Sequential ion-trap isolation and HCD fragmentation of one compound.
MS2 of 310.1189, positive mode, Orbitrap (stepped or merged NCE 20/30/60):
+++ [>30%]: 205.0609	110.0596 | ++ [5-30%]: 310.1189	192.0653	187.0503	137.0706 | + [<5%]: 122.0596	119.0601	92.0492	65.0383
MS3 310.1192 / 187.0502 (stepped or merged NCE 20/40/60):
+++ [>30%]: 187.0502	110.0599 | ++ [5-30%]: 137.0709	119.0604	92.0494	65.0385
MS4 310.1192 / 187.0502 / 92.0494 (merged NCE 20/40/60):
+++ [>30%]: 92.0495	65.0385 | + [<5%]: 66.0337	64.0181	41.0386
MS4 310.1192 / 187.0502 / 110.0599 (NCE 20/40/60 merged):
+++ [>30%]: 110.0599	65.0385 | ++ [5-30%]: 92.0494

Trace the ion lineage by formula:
C17H16N3O3+, minus C7H9NO gives C10H7N2O2+, minus C4HNO2 gives C6H6N+
Q: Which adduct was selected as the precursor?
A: [M+H]+
Q: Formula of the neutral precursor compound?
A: C17H15N3O3
Q: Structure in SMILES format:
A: COc1ccc(NC(=O)c2cnc3c(C)cccn3c2=O)cc1
